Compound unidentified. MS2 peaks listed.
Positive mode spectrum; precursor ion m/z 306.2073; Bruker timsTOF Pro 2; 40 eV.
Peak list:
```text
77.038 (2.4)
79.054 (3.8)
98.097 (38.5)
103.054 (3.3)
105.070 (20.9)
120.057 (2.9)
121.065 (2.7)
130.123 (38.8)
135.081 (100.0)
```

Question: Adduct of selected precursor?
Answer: [M+H]+
Question: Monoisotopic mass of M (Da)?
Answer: 305.1991
Question: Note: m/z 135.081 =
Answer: C9H11O+
Question: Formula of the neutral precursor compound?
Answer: C18H27NO3
Question: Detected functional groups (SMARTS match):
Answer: amide; methoxy; benzene ring; piperidine
Question: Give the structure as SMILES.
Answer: COCC1CCCCN1C(=O)CC(C)c1ccccc1OC
Question: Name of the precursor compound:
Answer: 1-[2-(methoxymethyl)piperidin-1-yl]-3-(2-methoxyphenyl)butan-1-one
